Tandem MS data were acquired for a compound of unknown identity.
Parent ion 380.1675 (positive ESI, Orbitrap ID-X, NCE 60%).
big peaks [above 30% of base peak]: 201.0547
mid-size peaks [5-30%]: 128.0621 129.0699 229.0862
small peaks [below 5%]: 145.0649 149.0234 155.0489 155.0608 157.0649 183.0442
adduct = [M+H]+
formula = C20H23F2NO4
smiles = CCOC(=O)c1ccc(-c2ccc(CN3CCC(O)(C(F)F)CC3)o2)cc1
